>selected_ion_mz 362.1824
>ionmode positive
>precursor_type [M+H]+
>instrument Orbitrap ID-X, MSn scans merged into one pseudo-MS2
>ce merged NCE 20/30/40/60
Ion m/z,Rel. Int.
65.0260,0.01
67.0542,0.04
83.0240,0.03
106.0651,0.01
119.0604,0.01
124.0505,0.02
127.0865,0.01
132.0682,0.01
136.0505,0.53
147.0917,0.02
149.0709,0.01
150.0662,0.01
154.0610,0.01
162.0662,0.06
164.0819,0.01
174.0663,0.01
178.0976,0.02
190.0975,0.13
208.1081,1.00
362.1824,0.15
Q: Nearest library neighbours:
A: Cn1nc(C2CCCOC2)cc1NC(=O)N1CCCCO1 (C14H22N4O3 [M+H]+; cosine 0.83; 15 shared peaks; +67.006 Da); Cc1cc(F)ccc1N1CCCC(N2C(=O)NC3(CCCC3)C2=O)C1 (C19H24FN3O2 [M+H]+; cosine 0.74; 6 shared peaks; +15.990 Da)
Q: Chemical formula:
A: C17H23N5O4
Q: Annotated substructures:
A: amide; pyrazole
Q: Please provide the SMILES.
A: CC(C)c1cc(NC(=O)C(=O)Nc2cc(C3CCCOC3)nn2C)no1
